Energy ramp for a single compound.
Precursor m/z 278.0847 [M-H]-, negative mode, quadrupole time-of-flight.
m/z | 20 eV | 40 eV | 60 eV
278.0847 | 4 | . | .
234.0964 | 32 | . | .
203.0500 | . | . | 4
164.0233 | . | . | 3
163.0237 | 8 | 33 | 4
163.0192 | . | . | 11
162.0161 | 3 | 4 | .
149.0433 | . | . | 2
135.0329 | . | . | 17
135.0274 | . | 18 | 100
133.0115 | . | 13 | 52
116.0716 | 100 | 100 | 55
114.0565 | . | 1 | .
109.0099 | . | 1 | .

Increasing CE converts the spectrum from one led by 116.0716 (C5H10NO2-) to one led by 135.0274 (C8H7S-).
fragments	234.0964 C13H16NOS-; 163.0237 C9H7OS-; 135.0329 C7H5NO2-; 135.0274 C8H7S-; 133.0115 C8H5S-; 116.0716 C5H10NO2-
formula	C14H17NO3S
smiles	CCCN(CC(=O)O)C(=O)C1CSc2ccccc21
